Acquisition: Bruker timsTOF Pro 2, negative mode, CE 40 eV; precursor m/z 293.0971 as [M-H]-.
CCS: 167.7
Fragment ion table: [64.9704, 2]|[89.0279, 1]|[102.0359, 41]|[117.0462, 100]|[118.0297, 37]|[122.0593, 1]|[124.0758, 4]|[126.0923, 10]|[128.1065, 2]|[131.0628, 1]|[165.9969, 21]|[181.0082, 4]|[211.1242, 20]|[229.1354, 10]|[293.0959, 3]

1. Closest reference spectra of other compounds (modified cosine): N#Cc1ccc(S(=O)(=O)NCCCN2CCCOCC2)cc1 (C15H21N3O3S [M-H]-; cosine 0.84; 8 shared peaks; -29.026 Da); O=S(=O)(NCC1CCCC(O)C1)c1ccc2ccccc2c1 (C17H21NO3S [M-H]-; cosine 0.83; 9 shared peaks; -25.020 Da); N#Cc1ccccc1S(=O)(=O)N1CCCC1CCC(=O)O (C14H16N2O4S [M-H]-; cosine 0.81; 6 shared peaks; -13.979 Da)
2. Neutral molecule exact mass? 294.1038
3. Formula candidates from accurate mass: C14H18N2O3S (+1.9 ppm), C12H20F2N2S2 (+2.6 ppm), C15H19O4P (+7.8 ppm); 37 CHNOPSFCl formulas within 10 ppm
4. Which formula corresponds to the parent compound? C14H18N2O3S
5. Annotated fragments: 181.0082 C7H5N2O2S-, 165.9969 C7H4NO2S-, 126.0923 C7H12NO-, 102.0359 C7H4N-
6. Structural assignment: N#Cc1ccc(S(=O)(=O)NCC2CCCC(O)C2)cc1
